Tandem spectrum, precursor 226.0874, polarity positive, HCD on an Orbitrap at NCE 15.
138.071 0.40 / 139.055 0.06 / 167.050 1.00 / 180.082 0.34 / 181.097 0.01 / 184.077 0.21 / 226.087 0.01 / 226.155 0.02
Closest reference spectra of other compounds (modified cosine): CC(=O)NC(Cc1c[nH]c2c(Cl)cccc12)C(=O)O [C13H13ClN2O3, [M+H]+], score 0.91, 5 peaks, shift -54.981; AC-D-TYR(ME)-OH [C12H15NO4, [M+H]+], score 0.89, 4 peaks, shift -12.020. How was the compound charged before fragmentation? [M+H]+. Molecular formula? C11H12FNO3. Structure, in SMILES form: CC(=O)NC(C(=O)O)c1ccc(F)c(C)c1.
